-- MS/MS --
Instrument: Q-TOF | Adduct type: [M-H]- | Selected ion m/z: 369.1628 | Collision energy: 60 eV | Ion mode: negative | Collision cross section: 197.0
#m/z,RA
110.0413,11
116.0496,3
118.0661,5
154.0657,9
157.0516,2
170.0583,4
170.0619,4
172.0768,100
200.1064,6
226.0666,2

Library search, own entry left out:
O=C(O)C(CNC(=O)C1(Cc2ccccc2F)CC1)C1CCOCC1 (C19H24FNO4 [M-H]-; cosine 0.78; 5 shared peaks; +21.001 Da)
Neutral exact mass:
370.1693
Formula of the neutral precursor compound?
C21H23FN2O3
What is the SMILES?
COC(=O)C1CCN(C(C(=O)Nc2ccc(F)cc2)c2ccccc2)CC1
Name:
methyl 1-{[(4-fluorophenyl)carbamoyl](phenyl)methyl}piperidine-4-carboxylate
